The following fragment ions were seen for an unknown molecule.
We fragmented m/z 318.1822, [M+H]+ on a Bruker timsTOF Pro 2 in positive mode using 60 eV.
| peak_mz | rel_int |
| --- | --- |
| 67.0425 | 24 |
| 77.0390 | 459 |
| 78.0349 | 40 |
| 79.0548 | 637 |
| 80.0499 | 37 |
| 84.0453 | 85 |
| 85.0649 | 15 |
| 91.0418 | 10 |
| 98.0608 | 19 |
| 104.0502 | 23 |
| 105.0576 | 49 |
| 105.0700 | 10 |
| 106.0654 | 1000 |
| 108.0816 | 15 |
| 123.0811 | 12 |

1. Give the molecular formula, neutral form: C17H23N3O3
2. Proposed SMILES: O=C1CCC(NC(=O)c2[nH]ccc2C2CC2)C(C2CCCO2)N1
